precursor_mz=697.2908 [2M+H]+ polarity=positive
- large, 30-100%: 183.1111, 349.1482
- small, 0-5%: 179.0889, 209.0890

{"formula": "C14H19F3N4O3", "instrument": "Bruker timsTOF Pro 2", "collision_energy": "stepped 20/40/60 eV", "ccs": "240.7"}
